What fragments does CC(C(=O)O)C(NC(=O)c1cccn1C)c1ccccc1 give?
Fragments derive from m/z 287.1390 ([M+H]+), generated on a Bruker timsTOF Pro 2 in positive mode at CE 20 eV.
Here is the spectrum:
strong (>30%): 108.045 [C6H6NO+] 125.071 [C6H9N2O+]
medium (5-30%): 82.066 [C5H8N+] 107.050 162.092 [C10H12NO+] 213.103 [C13H13N2O+]
weak (<5%): 91.055 [C7H7+] 106.066 [C7H8N+] 163.077 [C10H11O2+] 196.077 [C13H10NO+]
CCS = 163.7
